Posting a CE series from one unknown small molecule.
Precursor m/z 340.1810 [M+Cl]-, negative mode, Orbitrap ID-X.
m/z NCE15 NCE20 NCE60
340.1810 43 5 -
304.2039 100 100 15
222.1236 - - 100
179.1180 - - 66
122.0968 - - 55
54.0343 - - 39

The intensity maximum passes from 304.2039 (C17H26N3O2-) at low energy to 222.1236 (C11H16N3O2-) at high energy.
- Which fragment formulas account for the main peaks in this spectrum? 304.2039 C17H26N3O2-, 222.1236 C11H16N3O2-, 179.1180 C10H15N2O-
- Identify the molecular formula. C17H27N3O2
- Output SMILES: CNc1cc(=O)n(C2CCCCC2)c(=O)n1C1CCCCC1
